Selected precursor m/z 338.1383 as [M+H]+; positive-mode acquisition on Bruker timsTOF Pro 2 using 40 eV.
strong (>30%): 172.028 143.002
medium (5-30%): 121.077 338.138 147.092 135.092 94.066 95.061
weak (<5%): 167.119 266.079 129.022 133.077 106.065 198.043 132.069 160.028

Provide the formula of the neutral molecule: C15H20ClN5O2. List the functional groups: methoxy; pyrrolidine; pyrazole; pyrimidine; aryl chloride. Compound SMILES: N1(c2nc(OC)ncc2Cl)CC(COC)C(c2cnn(C)c2)C1.
